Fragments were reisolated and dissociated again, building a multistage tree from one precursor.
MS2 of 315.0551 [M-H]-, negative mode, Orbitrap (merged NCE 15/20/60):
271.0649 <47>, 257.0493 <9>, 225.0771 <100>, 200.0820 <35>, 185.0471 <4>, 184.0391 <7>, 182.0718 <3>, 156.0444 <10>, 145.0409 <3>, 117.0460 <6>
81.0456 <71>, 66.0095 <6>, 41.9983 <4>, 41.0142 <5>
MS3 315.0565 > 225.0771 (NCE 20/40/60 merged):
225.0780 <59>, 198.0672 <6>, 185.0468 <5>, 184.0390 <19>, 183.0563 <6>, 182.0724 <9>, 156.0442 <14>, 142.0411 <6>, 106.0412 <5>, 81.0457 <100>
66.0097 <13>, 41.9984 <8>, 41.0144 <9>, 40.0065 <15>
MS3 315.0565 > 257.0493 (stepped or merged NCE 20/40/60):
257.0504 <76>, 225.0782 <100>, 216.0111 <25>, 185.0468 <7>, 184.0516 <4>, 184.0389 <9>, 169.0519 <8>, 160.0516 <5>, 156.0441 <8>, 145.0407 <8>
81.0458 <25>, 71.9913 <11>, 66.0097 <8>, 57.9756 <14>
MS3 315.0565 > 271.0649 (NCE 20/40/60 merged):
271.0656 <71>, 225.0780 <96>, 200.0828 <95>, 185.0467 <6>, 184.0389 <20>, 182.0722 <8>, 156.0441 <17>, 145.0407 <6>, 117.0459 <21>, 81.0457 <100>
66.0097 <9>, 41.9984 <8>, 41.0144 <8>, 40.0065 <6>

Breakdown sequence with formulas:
C14H11N4O3S- -(C2H2O2S)-> C12H9N4O-
C14H11N4O3S- -(C2H2O2)-> C12H9N4OS-
C14H11N4O3S- -(CO2)-> C13H11N4OS-
Assigned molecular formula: C14H12N4O3S
Output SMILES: C=CCn1c(=O)c2ccccc2n2c(SCC(=O)O)nnc12
